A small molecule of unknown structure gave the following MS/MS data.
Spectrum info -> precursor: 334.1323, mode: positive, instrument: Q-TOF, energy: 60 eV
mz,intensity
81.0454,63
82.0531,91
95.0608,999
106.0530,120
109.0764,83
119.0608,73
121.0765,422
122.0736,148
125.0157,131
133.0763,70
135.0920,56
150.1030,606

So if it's [M+H]+, the molecule itself is 334.1323 - 1.0073 = 333.1250 Da.
Taking C17H20ClN3O2 from the 59 candidates at 10 ppm (+1.9 ppm error, RDBE 9).
Main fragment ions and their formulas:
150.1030 C8H12N3+, loss of C9H9ClO2
125.0157 C7H6Cl+, loss of C10H15N3O2; chlorobenzyl
121.0765 C7H9N2+, loss of C10H12ClNO2
109.0764 C6H9N2+, loss of C11H12ClNO2
106.0530 C6H6N2+, loss of C11H15ClNO2
95.0608 C5H7N2+, loss of C12H14ClNO2
82.0531 C4H6N2+, loss of C13H15ClNO2
Likely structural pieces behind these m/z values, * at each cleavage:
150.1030 *N1CCCC(c2ncc[nH]2)C1
125.0157 *c1ccc(Cl)cc1C
82.0531 *C(*)c1ncc[nH]1
The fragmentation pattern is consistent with Cc1cc(Cl)ccc1OCC(=O)N1CCCC(c2ncc[nH]2)C1, formula C17H20ClN3O2.
